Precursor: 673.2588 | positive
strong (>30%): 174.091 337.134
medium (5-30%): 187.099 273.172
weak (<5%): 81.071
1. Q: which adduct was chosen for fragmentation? [2M+H]+
2. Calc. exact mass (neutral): 336.1256
3. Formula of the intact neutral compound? C15H20N4O3S
4. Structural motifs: aniline nitrogen, sulfonamide, benzene ring
5. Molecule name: N-[3-(1-methyl-1H-1,2,4-triazol-3-yl)phenyl]-1-(oxan-2-yl)methanesulfonamide
6. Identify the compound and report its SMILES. Cn1cnc(-c2cccc(NS(=O)(=O)CC3CCCCO3)c2)n1
7. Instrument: Bruker timsTOF Pro 2
8. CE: 20/40/60 eV combined
9. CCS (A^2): 259.5
